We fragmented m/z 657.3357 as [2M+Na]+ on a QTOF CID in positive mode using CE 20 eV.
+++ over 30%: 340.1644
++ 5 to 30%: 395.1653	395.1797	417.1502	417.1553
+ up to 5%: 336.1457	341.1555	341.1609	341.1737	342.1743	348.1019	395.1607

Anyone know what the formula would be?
C17H23N3O3
Main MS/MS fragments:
340.1644 C17H23N3NaO3+
